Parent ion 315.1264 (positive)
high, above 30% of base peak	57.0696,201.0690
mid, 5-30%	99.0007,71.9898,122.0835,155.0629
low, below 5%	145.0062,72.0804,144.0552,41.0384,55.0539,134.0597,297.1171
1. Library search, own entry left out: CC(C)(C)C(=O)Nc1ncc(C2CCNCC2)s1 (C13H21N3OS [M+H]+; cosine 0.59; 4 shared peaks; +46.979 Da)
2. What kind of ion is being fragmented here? [M+H]+
3. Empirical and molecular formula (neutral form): C16H18N4OS
4. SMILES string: CC(C)CNc1nc(C(=O)Nc2cccc3[nH]ccc23)cs1
5. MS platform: Orbitrap ID-X
6. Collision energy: NCE 60%
